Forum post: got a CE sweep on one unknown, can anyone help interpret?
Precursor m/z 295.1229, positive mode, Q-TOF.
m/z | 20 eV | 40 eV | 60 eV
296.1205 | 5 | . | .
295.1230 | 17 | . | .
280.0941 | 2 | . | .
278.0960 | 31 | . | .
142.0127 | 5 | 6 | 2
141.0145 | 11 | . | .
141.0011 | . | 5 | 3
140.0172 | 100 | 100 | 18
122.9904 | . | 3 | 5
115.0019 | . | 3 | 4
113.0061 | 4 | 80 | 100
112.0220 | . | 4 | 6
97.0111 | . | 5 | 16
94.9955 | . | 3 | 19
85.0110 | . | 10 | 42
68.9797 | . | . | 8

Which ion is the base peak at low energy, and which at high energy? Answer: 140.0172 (C6H6NOS+) and 113.0061 (C5H5OS+), respectively.
- Identify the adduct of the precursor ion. [M+H]+
- Chemical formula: C13H18N4O2S
- Structure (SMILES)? CC(C)(C)Cc1nnc(NCc2cc(C(N)=O)cs2)o1
